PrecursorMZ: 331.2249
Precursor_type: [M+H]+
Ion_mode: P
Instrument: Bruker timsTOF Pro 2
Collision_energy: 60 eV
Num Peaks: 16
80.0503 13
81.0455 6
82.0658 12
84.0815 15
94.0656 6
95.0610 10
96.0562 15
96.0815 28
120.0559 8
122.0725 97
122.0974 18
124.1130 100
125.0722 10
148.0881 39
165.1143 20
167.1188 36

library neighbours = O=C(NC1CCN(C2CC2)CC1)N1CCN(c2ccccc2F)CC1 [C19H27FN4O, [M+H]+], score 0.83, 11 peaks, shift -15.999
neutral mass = 330.2168
formula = C17H26N6O
fragments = 167.1188 C9H15N2O+; 165.1143 C8H13N4+; 148.0881 C8H10N3+; 124.1130 C8H14N+; 122.0974 C8H12N+; 122.0725 C6H8N3+; 96.0815 C6H10N+; 96.0562 C4H6N3+
smiles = O=C(NC1CCN(C2CC2)CC1)N1CCN(c2cccnn2)CC1
name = N-(1-cyclopropylpiperidin-4-yl)-4-(pyridazin-3-yl)piperazine-1-carboxamide
